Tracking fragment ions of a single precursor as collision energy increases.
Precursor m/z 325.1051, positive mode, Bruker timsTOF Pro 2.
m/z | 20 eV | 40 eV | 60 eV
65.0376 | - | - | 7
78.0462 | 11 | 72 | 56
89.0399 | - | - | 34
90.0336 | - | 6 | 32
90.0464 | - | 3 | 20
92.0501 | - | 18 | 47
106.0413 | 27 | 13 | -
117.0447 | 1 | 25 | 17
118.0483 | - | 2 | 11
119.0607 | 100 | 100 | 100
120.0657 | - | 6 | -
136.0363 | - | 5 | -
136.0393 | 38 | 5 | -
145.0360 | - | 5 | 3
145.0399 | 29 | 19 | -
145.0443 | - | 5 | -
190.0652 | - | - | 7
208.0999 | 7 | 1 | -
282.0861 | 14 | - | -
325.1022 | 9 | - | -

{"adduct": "[M+H]+", "fragments": "145.0399 C8H5N2O+, 136.0393 C7H6NO2+, 119.0607 C7H7N2+, 92.0501 C6H6N+, 90.0464 C7H6+, 90.0336 C6H4N+, 89.0399 C7H5+, 78.0462 C6H6+", "formula": "C15H12N6O3", "smiles": "O=C(NCc1ccc([N+](=O)[O-])cc1)c1cccc(-n2cnnn2)c1"}
